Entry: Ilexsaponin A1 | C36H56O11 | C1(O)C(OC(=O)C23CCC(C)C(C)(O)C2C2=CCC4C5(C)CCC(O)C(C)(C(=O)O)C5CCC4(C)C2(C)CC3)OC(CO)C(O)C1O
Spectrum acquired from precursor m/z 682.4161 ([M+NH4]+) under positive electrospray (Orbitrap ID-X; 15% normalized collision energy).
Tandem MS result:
Moderate: m/z 180.0868, 421.3122 [C29H41O2+], 439.3223 [C29H43O3+], 682.4122
Major: m/z 457.3323 [C29H45O4+], 467.3163 [C30H43O4+], 485.3262 [C30H45O5+], 503.3369 [C30H47O6+]
